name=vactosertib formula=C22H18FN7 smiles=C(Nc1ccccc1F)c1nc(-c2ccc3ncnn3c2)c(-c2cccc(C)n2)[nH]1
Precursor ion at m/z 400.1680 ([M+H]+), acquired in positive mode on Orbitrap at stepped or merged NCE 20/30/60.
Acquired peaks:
**S (> 30 %)** 289.1197
**M (5–30 %)** 249.1012 145.0759 144.0555 119.0602
**W (≤ 5 %)** 247.0977 222.0903 118.0649
